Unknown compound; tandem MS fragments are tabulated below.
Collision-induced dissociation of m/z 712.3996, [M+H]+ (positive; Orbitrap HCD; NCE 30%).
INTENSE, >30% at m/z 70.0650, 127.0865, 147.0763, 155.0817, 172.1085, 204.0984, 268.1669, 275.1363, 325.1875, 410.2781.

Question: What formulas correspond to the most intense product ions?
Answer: 204.0984 C7H14N3O4+, 147.0763 C5H11N2O3+, 70.0650 C4H8N+
Question: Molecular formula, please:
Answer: C31H53N9O10
Question: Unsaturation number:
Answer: 10
Question: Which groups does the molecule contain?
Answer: carboxylic acid; amide; primary amine; pyrrolidine
Question: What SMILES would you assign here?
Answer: CCC(C)C(NC(=O)CNC(=O)C(CC(C)C)NC(=O)C1CCCN1C(=O)CN)C(=O)NC(C)C(=O)NCC(=O)NC(CCC(N)=O)C(=O)O
Question: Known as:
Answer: Gplgiagq
